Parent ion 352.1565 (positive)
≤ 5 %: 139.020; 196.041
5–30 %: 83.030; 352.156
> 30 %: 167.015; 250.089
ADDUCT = [M+H]+
NEUTRAL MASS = 351.1482
FORMULA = C18H22FNO5
FRAGMENTS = 250.089 C13H13FNO3+; 167.015 C8H4FO3+; 139.020 C7H4FO2+
SMILES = O(CC1CCOC1)C1CCN(C(=O)c2ccc(C(=O)O)cc2F)CC1
INSTRUMENT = Bruker timsTOF Pro 2
COLLISION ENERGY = stepped 20/40/60 eV
CCS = 178.4
